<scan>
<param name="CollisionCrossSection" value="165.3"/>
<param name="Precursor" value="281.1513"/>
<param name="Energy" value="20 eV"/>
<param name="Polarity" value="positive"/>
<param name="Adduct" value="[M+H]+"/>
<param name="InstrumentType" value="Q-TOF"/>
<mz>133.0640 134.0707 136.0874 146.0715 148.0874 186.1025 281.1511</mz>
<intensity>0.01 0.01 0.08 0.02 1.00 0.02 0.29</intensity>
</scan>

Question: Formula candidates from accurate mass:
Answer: C12H25O5P (+0.2 ppm), C15H16N6 (+1.4 ppm), C9H18F2N6O2 (-6.8 ppm), C9H21ClN6O2 (+9.2 ppm), C8H21N6O3P (+9.8 ppm); 20 CHNOPSFCl formulas within 10 ppm
Question: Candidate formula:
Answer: C15H16N6
Question: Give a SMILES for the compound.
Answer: Cc1ccnc(N2CCCC2c2ccc(N)nn2)c1C#N
Question: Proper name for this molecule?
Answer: 2-[2-(6-aminopyridazin-3-yl)pyrrolidin-1-yl]-4-methylpyridine-3-carbonitrile
